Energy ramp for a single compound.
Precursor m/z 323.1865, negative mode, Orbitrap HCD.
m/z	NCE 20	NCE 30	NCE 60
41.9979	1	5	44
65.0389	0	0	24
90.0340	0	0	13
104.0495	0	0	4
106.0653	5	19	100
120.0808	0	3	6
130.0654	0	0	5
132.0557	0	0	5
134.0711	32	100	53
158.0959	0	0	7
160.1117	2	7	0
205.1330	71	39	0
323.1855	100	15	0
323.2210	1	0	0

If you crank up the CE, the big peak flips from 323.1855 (C19H23N4O-) to 106.0653 (C7H8N-).
ADDUCT: [M-H]-
FRAGMENTS: 205.1330 C12H17N2O-, 134.0711 C7H8N3-, 106.0653 C7H8N-, 90.0340 C6H4N-, 41.9979 CNO-
FORMULA: C19H24N4O
SMILES: CCC(Nc1ccc(C)cc1C)C(=O)NN=Cc1cccc(C)n1
